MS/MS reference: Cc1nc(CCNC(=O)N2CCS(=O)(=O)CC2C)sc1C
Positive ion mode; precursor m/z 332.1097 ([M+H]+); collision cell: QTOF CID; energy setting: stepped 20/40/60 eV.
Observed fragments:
(87.0270 71)
(127.0455 96)
(140.0536 439)
(183.0593 999)
(332.1104 80)
